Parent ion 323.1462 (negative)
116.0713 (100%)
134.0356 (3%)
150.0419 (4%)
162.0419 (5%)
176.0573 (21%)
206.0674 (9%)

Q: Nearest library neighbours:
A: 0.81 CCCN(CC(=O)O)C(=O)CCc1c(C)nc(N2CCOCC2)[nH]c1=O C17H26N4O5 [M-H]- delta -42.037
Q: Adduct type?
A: [M-H]-
Q: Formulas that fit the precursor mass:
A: C16H24F4S (0.0 ppm), C18H22F2O3 (-0.7 ppm), C13H20N6O4 (-3.5 ppm); 20 CHNOPSFCl formulas within 5 ppm
Q: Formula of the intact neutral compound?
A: C13H20N6O4
Q: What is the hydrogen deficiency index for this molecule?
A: 7
Q: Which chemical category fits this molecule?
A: Organic acids and derivatives > Carboxylic acids and derivatives > Amino acids, peptides, and analogues
Q: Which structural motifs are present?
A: ester; primary amine; imidazole; pyrimidine
Q: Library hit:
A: Valacyclovir
Q: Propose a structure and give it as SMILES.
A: O=C(OCCOCn1cnc2c(=O)nc(N)[nH]c21)C(N)C(C)C
Q: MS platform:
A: Orbitrap ID-X
Q: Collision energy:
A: NCE 30
